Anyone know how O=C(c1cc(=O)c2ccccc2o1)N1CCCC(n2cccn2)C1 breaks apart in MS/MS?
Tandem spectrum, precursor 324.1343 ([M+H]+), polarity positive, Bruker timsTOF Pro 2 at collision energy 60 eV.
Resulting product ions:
75.0235	4
77.0391	4
82.0654	2
89.0390	100
91.0548	5
93.0341	3
101.0391	27
103.0548	6
105.0342	3
108.0450	4
115.0548	4
117.0343	4
121.0295	18
128.0624	3
129.0700	2
131.0499	32
147.0449	6
159.0448	5
171.0455	4
200.0715	3
